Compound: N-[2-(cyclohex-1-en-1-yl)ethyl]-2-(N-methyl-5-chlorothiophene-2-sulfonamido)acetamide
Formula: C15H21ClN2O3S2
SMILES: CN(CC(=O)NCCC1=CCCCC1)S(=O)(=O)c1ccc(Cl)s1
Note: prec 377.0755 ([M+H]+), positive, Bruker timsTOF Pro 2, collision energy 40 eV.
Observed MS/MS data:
S (30-100%)	109.102; 180.918; 223.961
M (5-30%)	67.054; 123.023
W (0-5%)	81.070; 132.951; 151.017
CCS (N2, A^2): 186.2
